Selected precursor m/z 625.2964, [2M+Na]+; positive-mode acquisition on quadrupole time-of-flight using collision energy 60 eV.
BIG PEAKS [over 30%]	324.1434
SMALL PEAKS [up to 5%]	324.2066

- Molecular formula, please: C14H23NO6
